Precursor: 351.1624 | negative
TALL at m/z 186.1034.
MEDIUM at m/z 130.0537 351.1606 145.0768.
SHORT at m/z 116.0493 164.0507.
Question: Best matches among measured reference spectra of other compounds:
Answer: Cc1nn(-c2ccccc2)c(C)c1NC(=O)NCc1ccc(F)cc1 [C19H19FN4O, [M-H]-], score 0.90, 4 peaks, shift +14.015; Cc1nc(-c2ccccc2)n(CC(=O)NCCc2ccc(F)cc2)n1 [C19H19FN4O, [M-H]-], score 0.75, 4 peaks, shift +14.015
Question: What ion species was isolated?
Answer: [M-H]-
Question: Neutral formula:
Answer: C20H21FN4O
Question: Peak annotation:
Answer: 186.1034 C11H12N3-, 145.0768 C9H9N2-
Question: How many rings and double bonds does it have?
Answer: 12
Question: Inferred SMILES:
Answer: Cc1nn(-c2ccccc2)c(C)c1NC(=O)NC(C)c1ccc(F)cc1
Question: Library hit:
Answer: 3-(3,5-dimethyl-1-phenyl-1H-pyrazol-4-yl)-1-[(1R)-1-(4-fluorophenyl)ethyl]urea
Question: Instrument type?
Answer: Bruker timsTOF Pro 2
Question: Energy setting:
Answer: 20/40/60 eV combined
Question: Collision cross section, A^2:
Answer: 193.7
